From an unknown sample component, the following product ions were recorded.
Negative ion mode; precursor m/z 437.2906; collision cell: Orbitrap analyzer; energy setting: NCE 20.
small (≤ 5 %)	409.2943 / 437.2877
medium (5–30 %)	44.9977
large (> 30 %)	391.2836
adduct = [M+HCOO]-
formula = C24H40O4
smiles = CC(CCC(=O)O)C1CCC2C3C(O)CC4CC(O)CCC4(C)C3CCC12C
